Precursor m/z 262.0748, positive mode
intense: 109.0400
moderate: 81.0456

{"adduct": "[M+H-CH3OH]+", "formula": "C14H16ClN3O2", "precursor_ion": "C13H13ClN3O+", "fragments": "109.0400 C5H5N2O+, 81.0456 C4H5N2+", "groups": "amide; methoxy; benzene ring; imidazole; aryl chloride", "smiles": "COC(CNC(=O)c1cn(C)cn1)c1ccc(Cl)cc1", "instrument": "Bruker timsTOF Pro 2", "collision_energy": "40 eV", "ccs": "168.3"}
